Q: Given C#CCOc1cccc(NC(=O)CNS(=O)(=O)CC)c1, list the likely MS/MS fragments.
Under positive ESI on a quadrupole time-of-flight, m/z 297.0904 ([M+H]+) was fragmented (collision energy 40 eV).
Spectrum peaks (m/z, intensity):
77.0385 347 C6H5+
79.0543 72 C6H7+
80.0500 52 C5H6N+
81.0569 61 C5H7N+
91.0535 115 C7H7+
92.0258 154 C6H4O+
103.0545 850 C8H7+
106.0645 60 C7H8N+
109.0523 999 C6H7NO+
118.0656 94 C8H8N+
120.0814 527 C8H10N+
121.0643 50
122.0275 267 C3H8NO2S+
130.0652 163 C9H8N+
131.0497 242 C9H7O+
133.0527 189 C8H7NO+
146.0610 106 C9H8NO+
148.0391 70 C8H6NO2+
148.0763 730 C9H10NO+
158.0617 139 C10H8NO+
Collision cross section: 168.8
